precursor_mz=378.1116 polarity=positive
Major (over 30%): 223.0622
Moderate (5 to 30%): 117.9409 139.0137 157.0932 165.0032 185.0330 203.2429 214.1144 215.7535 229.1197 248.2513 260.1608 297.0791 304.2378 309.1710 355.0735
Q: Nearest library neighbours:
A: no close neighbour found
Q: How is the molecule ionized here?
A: [M+H]+
Q: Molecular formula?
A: C17H19N3O5S
Q: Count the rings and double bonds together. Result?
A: 10
Q: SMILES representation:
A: O=C(O)c1cccc2c1N(S(=O)(=O)c1cnn(C3CCOCC3)c1)CC2
Q: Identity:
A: 1-{[1-(oxan-4-yl)-1H-pyrazol-4-yl]sulfonyl}-2,3-dihydro-1H-indole-7-carboxylic acid
Q: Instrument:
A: Bruker timsTOF Pro 2
Q: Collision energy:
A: stepped 20/40/60 eV
Q: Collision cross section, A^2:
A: 271.5
